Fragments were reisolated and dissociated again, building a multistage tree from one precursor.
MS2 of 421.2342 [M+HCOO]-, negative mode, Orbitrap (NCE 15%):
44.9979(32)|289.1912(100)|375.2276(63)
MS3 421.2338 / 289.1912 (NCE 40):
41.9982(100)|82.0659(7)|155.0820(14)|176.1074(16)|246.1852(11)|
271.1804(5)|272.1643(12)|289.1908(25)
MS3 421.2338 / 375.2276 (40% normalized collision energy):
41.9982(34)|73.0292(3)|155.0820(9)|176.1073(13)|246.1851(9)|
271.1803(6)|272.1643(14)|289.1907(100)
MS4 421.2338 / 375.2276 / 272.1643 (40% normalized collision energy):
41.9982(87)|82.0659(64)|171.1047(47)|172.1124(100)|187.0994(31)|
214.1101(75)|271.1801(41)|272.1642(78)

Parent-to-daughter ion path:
C22H33N2O6-, minus C5H8O4 gives C17H25N2O2-
C22H33N2O6-, minus CH2O2 gives C21H31N2O4-, minus C4H9NO2 gives C17H22NO2-
Question: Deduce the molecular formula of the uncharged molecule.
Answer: C21H32N2O4
Question: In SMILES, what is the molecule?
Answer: COC(=O)CCNC(=O)C(CC(C)C)NC(=O)c1ccc(C(C)(C)C)cc1
